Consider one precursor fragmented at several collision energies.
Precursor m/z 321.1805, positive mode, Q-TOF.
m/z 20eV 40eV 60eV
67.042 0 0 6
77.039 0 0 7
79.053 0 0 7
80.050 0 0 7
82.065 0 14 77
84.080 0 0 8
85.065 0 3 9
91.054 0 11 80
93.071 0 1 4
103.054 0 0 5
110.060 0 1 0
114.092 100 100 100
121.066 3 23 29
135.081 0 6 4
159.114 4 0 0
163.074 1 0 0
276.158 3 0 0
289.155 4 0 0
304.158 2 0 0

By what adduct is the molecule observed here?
[M+H]+
Best-fit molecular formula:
C17H24N2O4
Give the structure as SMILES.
COCC1(C(N)=O)CCCN1C(=O)CCc1ccccc1OC
What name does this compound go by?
2-(methoxymethyl)-1-[3-(2-methoxyphenyl)propanoyl]pyrrolidine-2-carboxamide
